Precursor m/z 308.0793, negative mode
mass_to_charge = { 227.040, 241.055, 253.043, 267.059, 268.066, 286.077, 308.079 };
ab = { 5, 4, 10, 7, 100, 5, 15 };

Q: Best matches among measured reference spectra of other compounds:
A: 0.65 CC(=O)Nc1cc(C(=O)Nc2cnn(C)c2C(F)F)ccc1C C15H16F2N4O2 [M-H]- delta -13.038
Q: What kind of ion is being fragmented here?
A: [M-H]-
Q: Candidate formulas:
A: C9H16ClF4N3O2 (-0.5 ppm), C12H20FNO3S2 (-0.9 ppm), C8H17F2NO9 (-1.8 ppm), C13H13F2N5S (+2.0 ppm); 24 CHNOPSFCl formulas within 5 ppm
Q: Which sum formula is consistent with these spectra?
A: C13H13F2N5S
Q: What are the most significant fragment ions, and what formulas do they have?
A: 268.066 C13H10N5S-; 253.043 C12H7N5S-; 227.040 C11H7N4S-
Q: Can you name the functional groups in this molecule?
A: thiophene; pyrazole; pyrimidine
Q: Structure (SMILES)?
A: c12cc(CC)sc1ncnc2Nc1cnn(C)c1C(F)F
Q: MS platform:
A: Orbitrap ID-X
Q: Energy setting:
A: NCE 30%
